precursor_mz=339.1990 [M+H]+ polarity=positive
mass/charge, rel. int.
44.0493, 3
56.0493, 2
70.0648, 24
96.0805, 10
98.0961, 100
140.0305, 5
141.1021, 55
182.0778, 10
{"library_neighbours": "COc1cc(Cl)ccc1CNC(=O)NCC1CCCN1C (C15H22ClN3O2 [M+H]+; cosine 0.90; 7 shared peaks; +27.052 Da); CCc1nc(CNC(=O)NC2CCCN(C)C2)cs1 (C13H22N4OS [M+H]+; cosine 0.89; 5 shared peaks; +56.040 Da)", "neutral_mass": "338.1918", "formula": "C17H24F2N4O", "fragments": "182.0778 C10H10F2N+, 141.1021 C7H13N2O+, 140.0305 C7H4F2N+, 98.0961 C6H12N+, 96.0805 C6H10N+, 70.0648 C4H8N+", "diagnostic_ions": "70.0648 = pyrrolinium (proline/pyrrolidine immonium)", "smiles": "CN1CCCC1CNC(=O)NC1CCN(c2ccc(F)cc2F)C1", "instrument": "Orbitrap ID-X", "collision_energy": "NCE 60"}
